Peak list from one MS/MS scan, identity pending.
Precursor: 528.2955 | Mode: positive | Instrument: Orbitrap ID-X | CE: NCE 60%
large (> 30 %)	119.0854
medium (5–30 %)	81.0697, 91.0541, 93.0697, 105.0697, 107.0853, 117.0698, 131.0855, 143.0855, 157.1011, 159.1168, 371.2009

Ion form [M+NH4]+; neutral M computed as 528.2955 - 18.0338 = 510.2617.
The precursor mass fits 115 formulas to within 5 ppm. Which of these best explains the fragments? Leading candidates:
C30H38O7 -0.2 ppm, 97%
C24H31FN10O2 +0.2 ppm, 100%
C25H35N8O2P -0.8 ppm, 100%
C26H35ClN8O -1.1 ppm, 100%
C28H38ClF3N2O -1.6 ppm, 100%
Rather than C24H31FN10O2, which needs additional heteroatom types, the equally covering C30H38O7 is selected (-0.2 ppm, RDBE 12).
What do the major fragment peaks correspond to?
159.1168 C12H15+, loss of C18H27NO7
157.1011 C12H13+, loss of C18H29NO7
131.0855 C10H11+, loss of C20H31NO7
119.0854 C9H11+, loss of C21H31NO7
117.0698 C9H9+, loss of C21H33NO7
105.0697 C8H9+, loss of C22H33NO7
91.0541 C7H7+, loss of C23H35NO7
Result: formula C30H38O7, SMILES CC(=O)C1=CC2(O)C(C)CC3OC(=O)C(=C)C3CC2CC12C(=O)OC1CC(C)C(CCC(C)=O)=CCC12
Biosynthetic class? Terpenoids; Sesquiterpenoids; Pseudoguaiane sesquiterpenoids
